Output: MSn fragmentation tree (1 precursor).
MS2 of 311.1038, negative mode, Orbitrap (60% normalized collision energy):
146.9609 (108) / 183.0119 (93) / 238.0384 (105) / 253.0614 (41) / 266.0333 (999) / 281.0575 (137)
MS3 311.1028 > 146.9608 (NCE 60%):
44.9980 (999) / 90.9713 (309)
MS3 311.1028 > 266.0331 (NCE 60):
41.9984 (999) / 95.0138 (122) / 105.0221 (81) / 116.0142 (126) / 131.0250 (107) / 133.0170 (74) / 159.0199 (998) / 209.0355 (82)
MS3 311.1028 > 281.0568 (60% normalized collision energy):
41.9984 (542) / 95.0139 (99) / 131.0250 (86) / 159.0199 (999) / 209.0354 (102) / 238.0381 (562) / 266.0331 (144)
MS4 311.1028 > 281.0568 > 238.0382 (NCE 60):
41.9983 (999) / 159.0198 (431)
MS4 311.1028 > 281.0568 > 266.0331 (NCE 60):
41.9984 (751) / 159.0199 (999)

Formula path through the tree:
C17H15N2O4- -(C3H9)-> C14H6N2O4-
C17H15N2O4- -(C2H6)-> C15H9N2O4- -(C2H3O)-> C13H6N2O3-
C17H15N2O4- -(C2H6)-> C15H9N2O4- -(CH3)-> C14H6N2O4-
- The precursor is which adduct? [M-H]-
- Top-ranked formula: C17H16N2O4
- Tentative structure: COc1ccc(-c2nc3ccc(NC(C)=O)cc3o2)cc1OC
